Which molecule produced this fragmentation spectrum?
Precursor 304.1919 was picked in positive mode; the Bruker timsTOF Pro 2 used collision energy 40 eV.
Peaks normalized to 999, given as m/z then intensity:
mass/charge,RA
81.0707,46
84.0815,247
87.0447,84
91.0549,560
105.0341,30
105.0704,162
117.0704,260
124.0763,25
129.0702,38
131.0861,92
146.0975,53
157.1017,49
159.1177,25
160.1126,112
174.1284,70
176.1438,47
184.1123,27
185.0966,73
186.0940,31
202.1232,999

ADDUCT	[M+H]+
NEUTRAL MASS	303.1834
FORMULA	C18H25NO3
GROUPS	amide, benzene ring, piperidine
SMILES	CC1(c2ccccc2)CCCN(C(=O)CC2OCCCO2)C1
